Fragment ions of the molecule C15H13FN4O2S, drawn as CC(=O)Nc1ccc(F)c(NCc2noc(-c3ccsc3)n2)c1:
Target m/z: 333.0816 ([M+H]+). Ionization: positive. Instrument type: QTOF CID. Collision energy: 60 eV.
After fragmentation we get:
large (above 30% of base peak): 111.0484, 139.0672 | medium (5-30%): 82.9951, 92.0497, 110.0403, 110.9904, 119.0609, 138.0592, 181.0774 | small (below 5%): 65.0389, 83.0291, 102.0342, 106.0534, 122.0407, 126.0594, 134.0716, 137.0514, 140.0512, 144.0560, 161.0833
